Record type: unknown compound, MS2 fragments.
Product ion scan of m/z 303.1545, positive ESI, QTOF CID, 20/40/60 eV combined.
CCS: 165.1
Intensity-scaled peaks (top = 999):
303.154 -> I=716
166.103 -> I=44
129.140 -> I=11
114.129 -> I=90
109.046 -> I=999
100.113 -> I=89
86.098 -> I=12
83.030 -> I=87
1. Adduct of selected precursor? [M+H]+
2. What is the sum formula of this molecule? C14H23FN2O2S
3. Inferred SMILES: N(CC)(CC)C(C)CNS(=O)(=O)Cc1ccc(F)cc1
4. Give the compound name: N-[2-(diethylamino)propyl]-1-(4-fluorophenyl)methanesulfonamide
